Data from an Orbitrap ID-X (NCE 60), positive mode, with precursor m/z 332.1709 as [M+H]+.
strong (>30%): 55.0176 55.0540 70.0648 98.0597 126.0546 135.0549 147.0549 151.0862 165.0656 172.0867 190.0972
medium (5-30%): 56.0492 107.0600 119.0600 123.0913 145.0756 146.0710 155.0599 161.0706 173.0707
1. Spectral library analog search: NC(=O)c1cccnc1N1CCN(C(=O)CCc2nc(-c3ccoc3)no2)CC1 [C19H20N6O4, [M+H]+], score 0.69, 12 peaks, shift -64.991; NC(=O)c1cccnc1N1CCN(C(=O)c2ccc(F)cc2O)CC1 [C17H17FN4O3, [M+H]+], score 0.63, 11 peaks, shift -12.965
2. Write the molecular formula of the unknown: C16H21N5O3
3. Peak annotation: 172.0867 C10H10N3+; 165.0656 C8H9N2O2+; 151.0862 C8H11N2O+; 147.0549 C8H7N2O+; 135.0549 C7H7N2O+; 126.0546 C6H8NO2+; 98.0597 C5H8NO+; 55.0540 C4H7+
4. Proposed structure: NC(=O)c1cccnc1N1CCN(C(=O)C2CCNC(=O)C2)CC1
